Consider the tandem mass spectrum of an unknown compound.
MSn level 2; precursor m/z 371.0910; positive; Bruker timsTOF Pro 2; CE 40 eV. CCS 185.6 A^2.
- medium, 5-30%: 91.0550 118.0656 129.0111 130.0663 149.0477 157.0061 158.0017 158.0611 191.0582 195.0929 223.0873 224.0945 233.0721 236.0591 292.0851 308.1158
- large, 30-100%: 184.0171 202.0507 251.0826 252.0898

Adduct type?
[M+H]+
Best-fit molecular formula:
C18H15ClN4O3
Elucidated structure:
Cc1cccc(-n2cc(C(=O)Nc3cc4c(cc3Cl)OCCO4)nn2)c1
Known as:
N-(7-chloro-2,3-dihydro-1,4-benzodioxin-6-yl)-1-(3-methylphenyl)-1H-1,2,3-triazole-4-carboxamide
